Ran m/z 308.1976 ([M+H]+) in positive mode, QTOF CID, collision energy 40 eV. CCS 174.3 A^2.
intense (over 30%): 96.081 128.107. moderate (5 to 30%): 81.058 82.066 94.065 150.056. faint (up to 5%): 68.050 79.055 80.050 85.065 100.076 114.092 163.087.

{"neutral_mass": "307.1896", "fragments": "150.056 C8H8NO2+; 128.107 C7H14NO+; 96.081 C6H10N+; 94.065 C6H8N+; 82.066 C5H8N+", "formula": "C16H25N3O3", "rdbe": "6", "smiles": "COC1CC(CN(C)C(=O)c2coc(CC3CC3)n2)N(C)C1"}
